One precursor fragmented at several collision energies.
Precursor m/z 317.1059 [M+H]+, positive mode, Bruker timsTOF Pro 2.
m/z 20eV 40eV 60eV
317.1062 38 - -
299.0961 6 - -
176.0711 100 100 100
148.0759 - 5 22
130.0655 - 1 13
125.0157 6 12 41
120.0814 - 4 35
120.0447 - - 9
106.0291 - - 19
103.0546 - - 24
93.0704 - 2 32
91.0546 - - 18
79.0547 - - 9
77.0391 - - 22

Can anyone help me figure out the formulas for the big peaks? 176.0711 C10H10NO2+, 148.0759 C9H10NO+, 130.0655 C9H8N+, 125.0157 C7H6Cl+, 120.0814 C8H10N+, 106.0291 C6H4NO+, 93.0704 C7H9+, 91.0546 C7H7+. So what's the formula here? C17H17ClN2O2. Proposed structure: O=C(NCc1cccc(Cl)c1)c1cc2c([nH]c1=O)CCCC2. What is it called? N-[(3-chlorophenyl)methyl]-2-oxo-1,2,5,6,7,8-hexahydroquinoline-3-carboxamide.
